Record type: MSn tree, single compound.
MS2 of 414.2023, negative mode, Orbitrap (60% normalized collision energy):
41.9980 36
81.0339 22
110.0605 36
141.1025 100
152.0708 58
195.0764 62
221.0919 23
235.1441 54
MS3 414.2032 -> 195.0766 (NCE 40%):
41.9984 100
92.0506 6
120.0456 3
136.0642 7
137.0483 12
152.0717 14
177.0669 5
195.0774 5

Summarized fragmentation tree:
C22H28N3O5- -(C13H17NO2)-> C9H11N2O3-
1. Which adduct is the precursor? [M-H]-
2. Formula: C22H29N3O5
3. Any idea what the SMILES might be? COC(=O)c1c(C)[nH]c(C(=O)N2CCC(CC(=O)NCc3ccc(C)o3)CC2)c1C
